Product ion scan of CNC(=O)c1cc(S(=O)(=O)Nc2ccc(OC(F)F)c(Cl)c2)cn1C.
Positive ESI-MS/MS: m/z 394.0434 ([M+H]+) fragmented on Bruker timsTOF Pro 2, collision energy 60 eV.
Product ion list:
247.0526/12.9 | 197.0613/5.1 | 185.0741/6.9 | 180.0208/5.3 | 172.0079/13.2 | 169.0762/8.0 | 153.0664/38.1 | 142.0674/6.5
142.0056/51.8 | 138.0794/7.5 | 124.0390/8.1 | 108.0436/63.2 | 107.0372/100.0 | 106.0286/9.1 | 96.0448/21.4 | 81.0569/27.8
80.0492/37.9 | 79.0413/26.7 | 68.0488/6.0
